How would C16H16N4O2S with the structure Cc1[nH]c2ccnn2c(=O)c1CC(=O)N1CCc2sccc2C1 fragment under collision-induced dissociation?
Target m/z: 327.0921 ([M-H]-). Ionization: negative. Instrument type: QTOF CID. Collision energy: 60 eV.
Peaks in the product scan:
188.0472:9 187.0389:3 174.0459:3 161.0359:4 160.0516:100 132.0568:8 132.0462:23 131.0383:4 117.0464:3 106.0405:17 92.0234:4 90.0329:4
CCS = 249.0
